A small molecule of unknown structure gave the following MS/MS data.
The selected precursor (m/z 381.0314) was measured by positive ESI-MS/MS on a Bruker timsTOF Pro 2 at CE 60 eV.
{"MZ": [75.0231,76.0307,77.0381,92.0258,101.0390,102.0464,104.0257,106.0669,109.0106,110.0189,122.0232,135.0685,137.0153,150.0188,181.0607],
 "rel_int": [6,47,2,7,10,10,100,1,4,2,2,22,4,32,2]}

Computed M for [M+H]+: 381.0314 - 1.0073 = 380.0241
Got 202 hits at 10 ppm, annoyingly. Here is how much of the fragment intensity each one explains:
C13H8N4O10 +0.2 ppm, 100%
C11H10F2N4O7S +0.8 ppm, 100%
C16H13ClN2O5S +2.0 ppm, 100%
Fragment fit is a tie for C16H13ClN2O5S and C13H8N4O10. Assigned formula C16H13ClN2O5S (+2.0 ppm, RDBE 11).
Product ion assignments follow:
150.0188 C7H4NO3+, loss of C9H10ClNO2S
137.0153 C8H6Cl+, loss of C8H8N2O5S
109.0106 C6H5S+, loss of C10H9ClN2O5
102.0464 C8H6+, loss of C8H8ClN2O5S
101.0390 C8H5+, loss of C8H9ClN2O5S
76.0307 C6H4+, loss of C10H10ClN2O5S
75.0231 C6H3+, loss of C10H11ClN2O5S
Substructure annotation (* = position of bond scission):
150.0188 *C(=O)c1cccc([N+](=O)[O-])c1
76.0307 *c1cccc(*)c1
75.0231 *c1cccc(*)c1
All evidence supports C16H13ClN2O5S with the connectivity CN(C(=O)c1cccc([N+](=O)[O-])c1)C1CS(=O)(=O)c2ccc(Cl)cc21.
